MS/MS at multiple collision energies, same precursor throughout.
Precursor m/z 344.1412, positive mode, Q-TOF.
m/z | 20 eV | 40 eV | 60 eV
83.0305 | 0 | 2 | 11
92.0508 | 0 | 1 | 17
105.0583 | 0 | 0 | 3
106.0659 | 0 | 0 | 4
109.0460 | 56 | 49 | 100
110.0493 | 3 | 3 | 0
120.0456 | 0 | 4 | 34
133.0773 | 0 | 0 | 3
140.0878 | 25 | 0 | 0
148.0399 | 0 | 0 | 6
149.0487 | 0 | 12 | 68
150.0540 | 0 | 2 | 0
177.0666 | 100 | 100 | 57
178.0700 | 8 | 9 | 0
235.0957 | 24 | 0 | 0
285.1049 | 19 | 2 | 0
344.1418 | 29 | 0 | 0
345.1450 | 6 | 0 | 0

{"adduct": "[M+H]+", "fragments": "235.0957 C11H13N3O3+; 140.0878 C8H11FN+; 109.0460 C7H6F+", "formula": "C18H18FN3O3", "smiles": "CN(Cc1ccc(F)cc1)C(=O)CNc1ccc2oc(=O)n(C)c2c1"}
